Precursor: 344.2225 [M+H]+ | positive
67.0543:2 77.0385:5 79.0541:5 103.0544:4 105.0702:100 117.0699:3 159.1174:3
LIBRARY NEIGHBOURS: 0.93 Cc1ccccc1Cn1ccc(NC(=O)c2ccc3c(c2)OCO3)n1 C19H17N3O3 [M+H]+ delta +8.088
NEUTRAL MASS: 343.2147
CANDIDATE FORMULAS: C21H29NO3 (+1.4 ppm), C19H31F2NS (+2.0 ppm), C15H30N5O2P (+4.4 ppm), C15H31F2NO5 (-5.3 ppm); 21 CHNOPSFCl formulas within 10 ppm
FORMULA: C21H29NO3
PRECURSOR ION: C21H30NO3+
GROUPS: amide; benzene ring; morpholine
SMILES: c1(C2(C(=O)N3CCOC4(CCOCC4)C3)CCCC2)ccccc1C
INSTRUMENT: Bruker timsTOF Pro 2
COLLISION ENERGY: 60 eV
CCS: 179.5
